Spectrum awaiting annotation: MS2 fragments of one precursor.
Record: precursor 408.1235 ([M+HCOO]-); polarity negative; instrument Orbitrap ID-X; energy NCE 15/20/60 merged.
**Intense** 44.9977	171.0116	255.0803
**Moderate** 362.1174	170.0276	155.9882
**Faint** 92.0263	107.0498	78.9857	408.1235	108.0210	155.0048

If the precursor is [M+HCOO]-, then M = 408.1235 - 44.9982 = 363.1253 Da.
Elemental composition C17H21N3O4S (+0.1 ppm, RDBE 9), picked from 52 formulas within 5 ppm.
Fragment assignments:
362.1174 C17H20N3O4S-, loss of formic acid from the adduct (CH2O2)
171.0116 C7H7O3S-, loss of C11H15N3O3
Substructure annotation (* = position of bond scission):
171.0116 *Oc1cccc(S(C)(=O)=O)c1
Hence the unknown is CC(N)CC(=O)NCc1cccnc1Oc1cccc(S(C)(=O)=O)c1, corresponding to C17H21N3O4S.
